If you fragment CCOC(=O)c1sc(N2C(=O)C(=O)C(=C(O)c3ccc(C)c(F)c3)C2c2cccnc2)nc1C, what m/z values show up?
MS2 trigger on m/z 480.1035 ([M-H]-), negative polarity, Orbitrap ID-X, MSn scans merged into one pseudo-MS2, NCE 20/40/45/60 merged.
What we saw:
Peak m/z & int & Ion \\
480.1035 & 6 & C24H19FN3O5S- \\
240.0826 & 20 &  \\
212.0879 & 5 & C14H11FN- \\
177.0353 & 100 &  \\
133.0460 & 7 & C9H6F- \\
109.0459 & 24 & C7H6F- \\
89.0396 & 4 & C7H5- \\
78.0349 & 3 & C5H4N- \\
